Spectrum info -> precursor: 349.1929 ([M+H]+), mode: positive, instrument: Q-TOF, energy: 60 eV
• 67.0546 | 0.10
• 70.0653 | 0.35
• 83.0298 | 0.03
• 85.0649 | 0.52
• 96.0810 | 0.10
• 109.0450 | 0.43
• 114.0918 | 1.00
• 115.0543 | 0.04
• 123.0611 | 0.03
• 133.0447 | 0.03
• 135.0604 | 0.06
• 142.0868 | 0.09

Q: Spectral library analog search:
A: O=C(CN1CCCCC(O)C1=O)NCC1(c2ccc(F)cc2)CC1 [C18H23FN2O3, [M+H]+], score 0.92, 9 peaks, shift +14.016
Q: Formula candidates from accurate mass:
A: C12H25FN8OS (0.0 ppm), C19H25FN2O3 (+2.0 ppm), C14H23F3N6O (-8.4 ppm); 41 CHNOPSFCl formulas within 10 ppm
Q: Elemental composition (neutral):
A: C19H25FN2O3
Q: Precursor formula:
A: C19H26FN2O3+
Q: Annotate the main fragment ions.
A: 142.0868 C7H12NO2+, 135.0604 C9H8F+, 114.0918 C6H12NO+, 109.0450 C7H6F+, 96.0810 C6H10N+, 85.0649 C5H9O+, 70.0653 C4H8N+, 67.0546 C5H7+
Q: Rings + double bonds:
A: 8
Q: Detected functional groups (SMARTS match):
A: amide; lactam; alcohol; benzene ring; aryl fluoride
Q: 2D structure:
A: O=C(CN1CCCCC(O)C1=O)NCC1(Cc2ccc(F)cc2)CC1
